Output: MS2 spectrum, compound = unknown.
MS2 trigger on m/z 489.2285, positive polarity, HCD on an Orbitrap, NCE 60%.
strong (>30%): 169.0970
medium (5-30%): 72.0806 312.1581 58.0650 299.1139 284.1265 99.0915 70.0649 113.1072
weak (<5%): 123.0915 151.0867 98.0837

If [M+H]+ is correct, the neutral compound is 489.2285 - 1.0073 = 488.2212 Da.
Elemental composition C23H32N6O4S (+1.3 ppm, RDBE 11), picked from 120 formulas within 5 ppm.
Can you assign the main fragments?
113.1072 C6H13N2+, loss of C17H20N4O4S
99.0915 C5H11N2+, loss of C18H22N4O4S
72.0806 C4H10N+, loss of C19H23N5O4S
70.0649 C4H8N+, loss of C19H25N5O4S
58.0650 C3H8N+, loss of C20H25N5O4S
Putative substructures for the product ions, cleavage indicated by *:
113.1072 *N1CCN(CC)CC1
99.0915 *CN1CCN(*)CC1
Annotated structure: 2-[2-ethoxy-5-(4-ethylpiperazin-1-yl)sulfonylphenyl]-5-methyl-7-propyl-1H-imidazo[5,1-f][1,2,4]triazin-4-one (C23H32N6O4S), CCCc1nc(C)c2c(=O)nc(-c3cc(S(=O)(=O)N4CCN(CC)CC4)ccc3OCC)[nH]n12
